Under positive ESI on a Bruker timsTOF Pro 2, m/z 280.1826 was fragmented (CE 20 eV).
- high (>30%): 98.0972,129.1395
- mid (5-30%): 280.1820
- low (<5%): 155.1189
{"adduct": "[M+H]+", "formula": "C15H22FN3O", "smiles": "c1cccc(CNC(=O)N(C)C2CCN(C)CC2)c1F"}
